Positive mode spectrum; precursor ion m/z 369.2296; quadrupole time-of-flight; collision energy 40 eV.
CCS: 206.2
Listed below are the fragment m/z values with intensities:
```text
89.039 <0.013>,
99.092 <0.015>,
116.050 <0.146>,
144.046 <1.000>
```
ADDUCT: [M+H]+
FORMULA: C21H28N4O2
SMILES: O=C(CN1CCN(C(=O)c2ccc3cc[nH]c3c2)CC1)NC1CCCCC1
